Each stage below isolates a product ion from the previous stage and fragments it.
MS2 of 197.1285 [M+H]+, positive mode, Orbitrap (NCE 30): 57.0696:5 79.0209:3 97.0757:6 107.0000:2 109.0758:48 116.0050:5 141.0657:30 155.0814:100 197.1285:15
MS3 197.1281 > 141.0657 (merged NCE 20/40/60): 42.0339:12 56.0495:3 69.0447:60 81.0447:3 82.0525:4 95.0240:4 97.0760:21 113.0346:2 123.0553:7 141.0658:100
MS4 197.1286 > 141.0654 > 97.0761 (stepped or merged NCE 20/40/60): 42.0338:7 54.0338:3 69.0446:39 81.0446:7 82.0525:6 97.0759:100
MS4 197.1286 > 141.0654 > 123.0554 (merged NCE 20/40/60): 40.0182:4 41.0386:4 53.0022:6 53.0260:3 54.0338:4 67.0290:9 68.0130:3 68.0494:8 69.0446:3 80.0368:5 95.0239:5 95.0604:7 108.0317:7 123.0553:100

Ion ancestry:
C10H17N2O2+ -(C4H8)-> C6H9N2O2+ -(CO2)-> C5H9N2+
C10H17N2O2+ -(C4H8)-> C6H9N2O2+ -(H2O)-> C6H7N2O+
- From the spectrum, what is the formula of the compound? C10H16N2O2
- Resolved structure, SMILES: CCc1c(C(=O)O)cnn1C(C)(C)C
